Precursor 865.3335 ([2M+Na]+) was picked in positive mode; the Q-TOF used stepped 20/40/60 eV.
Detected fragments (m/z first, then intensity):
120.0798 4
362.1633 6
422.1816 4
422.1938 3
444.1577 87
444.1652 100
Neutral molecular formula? C20H22F3N5O2
Elemental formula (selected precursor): C40H44F6N10NaO4+
Label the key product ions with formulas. 120.0798 C8H10N+
Q: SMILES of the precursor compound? CCOc1cc(CN2CCCC2c2cccc(OC)c2)nc2nc(C(F)(F)F)nn12
